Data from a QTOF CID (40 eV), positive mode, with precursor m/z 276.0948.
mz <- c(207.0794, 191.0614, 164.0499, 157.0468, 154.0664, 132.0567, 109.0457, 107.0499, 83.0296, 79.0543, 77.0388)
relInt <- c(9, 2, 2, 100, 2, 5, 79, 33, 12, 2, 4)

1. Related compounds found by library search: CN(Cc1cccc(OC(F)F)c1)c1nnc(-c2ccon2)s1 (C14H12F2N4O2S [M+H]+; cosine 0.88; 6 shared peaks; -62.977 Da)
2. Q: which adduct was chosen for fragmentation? [M+H]+
3. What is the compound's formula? C14H11F2N3O
4. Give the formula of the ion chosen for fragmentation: C14H12F2N3O+
5. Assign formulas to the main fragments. 207.0794 C13H9N3+; 157.0468 C8H7F2O+; 107.0499 C7H7O+; 77.0388 C6H5+
6. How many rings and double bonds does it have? 10
7. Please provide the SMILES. N#Cc1ccnc(NCc2cccc(OC(F)F)c2)c1
8. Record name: 2-({[3-(difluoromethoxy)phenyl]methyl}amino)pyridine-4-carbonitrile
